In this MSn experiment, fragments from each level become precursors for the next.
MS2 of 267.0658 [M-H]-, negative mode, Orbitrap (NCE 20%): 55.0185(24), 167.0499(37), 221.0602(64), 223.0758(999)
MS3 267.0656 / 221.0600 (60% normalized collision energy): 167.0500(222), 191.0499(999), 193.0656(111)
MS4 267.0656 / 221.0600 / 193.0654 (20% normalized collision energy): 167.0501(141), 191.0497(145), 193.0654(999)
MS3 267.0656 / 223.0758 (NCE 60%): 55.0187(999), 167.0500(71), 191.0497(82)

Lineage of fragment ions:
C16H11O4-, minus CH2O2 gives C15H9O2-, minus CO gives C14H9O-
C16H11O4-, minus CO2 gives C15H11O2-
- Which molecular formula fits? C16H12O4
- Compound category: Dibenzofurans
- So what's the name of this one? Furobufen
- Structure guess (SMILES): OC(=O)CCC(=O)c1ccc2oc3ccccc3c2c1
